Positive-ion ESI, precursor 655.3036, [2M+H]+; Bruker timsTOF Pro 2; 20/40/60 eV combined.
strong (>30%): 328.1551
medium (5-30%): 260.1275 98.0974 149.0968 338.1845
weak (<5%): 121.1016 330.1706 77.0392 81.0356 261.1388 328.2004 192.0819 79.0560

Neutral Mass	327.1471
Formula	C19H21NO4
Fragments	328.1551 C19H22NO4+, 260.1275 C15H18NO3+, 149.0968 C10H13O+, 98.0974 C6H12N+
Smiles	CC1CCN(C(=O)Cc2ccc(C(=O)O)cc2)C(c2ccco2)C1
